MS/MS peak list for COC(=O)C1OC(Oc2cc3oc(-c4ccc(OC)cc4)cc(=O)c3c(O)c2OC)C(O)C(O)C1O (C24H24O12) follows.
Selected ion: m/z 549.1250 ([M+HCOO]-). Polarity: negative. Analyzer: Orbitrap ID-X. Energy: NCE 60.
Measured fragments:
313.0717 13 C17H13O6-
311.0561 3 C17H11O6-
299.0559 4 C16H11O6-
298.0482 50 C16H10O6-
297.0403 100 C16H9O6-
283.0247 34
282.0169 3
269.0454 17 C15H9O5-
255.0298 2
254.0583 10 C15H10O4-
254.0222 5
227.0348 3
215.0349 2 C12H7O4-
44.9979 7 CHO2-
